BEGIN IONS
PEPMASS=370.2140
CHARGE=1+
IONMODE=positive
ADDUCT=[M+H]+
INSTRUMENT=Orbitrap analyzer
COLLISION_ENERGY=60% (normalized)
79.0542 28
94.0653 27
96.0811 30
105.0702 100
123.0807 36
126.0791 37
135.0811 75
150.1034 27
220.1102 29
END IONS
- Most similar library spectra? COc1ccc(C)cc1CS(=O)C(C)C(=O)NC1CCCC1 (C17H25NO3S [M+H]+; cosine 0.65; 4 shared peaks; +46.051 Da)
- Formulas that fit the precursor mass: C14H33ClN5O2P (+1.9 ppm), C11H25F6N7 (-2.3 ppm), C13H29ClFN7O2 (+3.2 ppm), C21H27N3O3 (+4.0 ppm); 22 CHNOPSFCl formulas within 5 ppm
- Chemical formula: C21H27N3O3
- Can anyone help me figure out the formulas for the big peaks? 135.0811 C9H11O+, 126.0791 C6H10N2O+, 105.0702 C8H9+
- Seeing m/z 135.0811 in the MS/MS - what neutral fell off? C12H17N3O2
- Please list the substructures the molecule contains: amide, benzene ring, pyrrolidine
- Best-matching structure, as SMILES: Cc1ccc(C)c(OCC(=O)N2CCC3CCC32c2nnc(C(C)C)o2)c1
